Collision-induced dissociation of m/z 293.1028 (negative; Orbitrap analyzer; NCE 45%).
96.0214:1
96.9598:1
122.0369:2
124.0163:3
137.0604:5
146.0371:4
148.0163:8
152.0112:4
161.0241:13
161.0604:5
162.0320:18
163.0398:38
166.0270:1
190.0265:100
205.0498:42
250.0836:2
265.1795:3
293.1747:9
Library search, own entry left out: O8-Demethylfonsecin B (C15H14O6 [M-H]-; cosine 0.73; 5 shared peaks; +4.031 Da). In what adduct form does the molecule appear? [M-H]-. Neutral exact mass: 294.1103. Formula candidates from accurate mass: C13H20F2O3S (-0.2 ppm), C15H18O6 (-0.9 ppm), C9H19FN6S2 (+1.4 ppm), C11H15ClN8 (-2.5 ppm), C12H10N10 (+3.7 ppm); 18 CHNOPSFCl formulas within 5 ppm. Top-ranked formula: C15H18O6. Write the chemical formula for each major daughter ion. 205.0498 C11H9O4-, 190.0265 C10H6O4-, 163.0398 C9H7O3-. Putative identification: 3-(2,4-dihydroxypentyl)-8-hydroxy-6-methoxyisochromen-1-one. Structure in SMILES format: COc1cc(O)c2c(=O)oc(CC(O)CC(C)O)cc2c1.
